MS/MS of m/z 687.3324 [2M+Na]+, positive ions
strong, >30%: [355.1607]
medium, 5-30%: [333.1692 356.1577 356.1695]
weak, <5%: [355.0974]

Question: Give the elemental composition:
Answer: C14H20N8O2
Question: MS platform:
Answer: Bruker timsTOF Pro 2
Question: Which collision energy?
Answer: 40 eV
